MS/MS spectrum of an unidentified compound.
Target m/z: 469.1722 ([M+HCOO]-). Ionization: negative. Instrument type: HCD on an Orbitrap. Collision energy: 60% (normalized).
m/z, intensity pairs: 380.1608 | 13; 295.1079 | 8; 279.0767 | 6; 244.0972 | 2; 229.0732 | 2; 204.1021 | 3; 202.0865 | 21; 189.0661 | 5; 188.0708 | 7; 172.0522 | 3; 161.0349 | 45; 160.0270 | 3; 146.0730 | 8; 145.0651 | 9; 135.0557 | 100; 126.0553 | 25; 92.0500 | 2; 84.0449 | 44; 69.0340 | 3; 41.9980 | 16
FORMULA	C22H24N4O5
SMILES	COc1ccc(C2C(C(=O)Nc3cccc(C(=O)NC(N)=O)c3)CCC(=O)N2C)cc1
